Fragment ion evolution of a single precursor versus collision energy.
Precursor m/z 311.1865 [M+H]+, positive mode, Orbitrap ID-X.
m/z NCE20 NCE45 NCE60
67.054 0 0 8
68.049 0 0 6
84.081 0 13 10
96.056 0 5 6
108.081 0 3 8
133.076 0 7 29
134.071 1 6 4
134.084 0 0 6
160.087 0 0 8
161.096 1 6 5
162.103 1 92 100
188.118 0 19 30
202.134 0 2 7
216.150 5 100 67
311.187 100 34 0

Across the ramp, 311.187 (C18H23N4O+) is the base peak at the low end and 162.103 (C9H12N3+) at the high end.
Question: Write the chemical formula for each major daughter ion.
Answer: 216.150 C13H18N3+; 188.118 C11H14N3+; 162.103 C9H12N3+; 133.076 C8H9N2+; 84.081 C5H10N+
Question: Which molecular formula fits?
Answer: C18H22N4O
Question: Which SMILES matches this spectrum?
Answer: Cc1cc(N2CCC(COc3ccccn3)C2)nc(C2CC2)n1
